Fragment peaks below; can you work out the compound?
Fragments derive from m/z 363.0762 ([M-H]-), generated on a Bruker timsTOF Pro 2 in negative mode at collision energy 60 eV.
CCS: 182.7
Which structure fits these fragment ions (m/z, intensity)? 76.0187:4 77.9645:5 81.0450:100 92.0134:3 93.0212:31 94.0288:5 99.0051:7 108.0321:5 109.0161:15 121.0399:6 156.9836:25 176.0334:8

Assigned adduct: [M-H]-. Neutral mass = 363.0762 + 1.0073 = 364.0835 Da.
formula_candidates=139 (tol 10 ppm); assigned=C13H15F3N4O3S; error=+4.9 ppm; rdbe=7
Working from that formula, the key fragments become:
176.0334 C7H5F3NO-, loss of C6H9N3O2S
94.0288 C5H4NO-, loss of C8H10F3N3O2S
92.0134 C5H2NO-, loss of C8H12F3N3O2S
81.0450 C4H5N2-, loss of C9H9F3N2O3S
77.9645 NO2S-, loss of C13H14F3N3O
76.0187 C5H2N-, loss of C8H12F3N3O3S
Bond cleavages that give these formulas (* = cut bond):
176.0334 *c1ccc(OCC(F)(F)F)nc1
94.0288 *Oc1ccc(*)cn1
92.0134 *Oc1ccc(*)cn1
81.0450 *n1cc(C)cn1
The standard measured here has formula C13H15F3N4O3S and structure Cc1cnn(CCNS(=O)(=O)c2ccc(OCC(F)(F)F)nc2)c1.
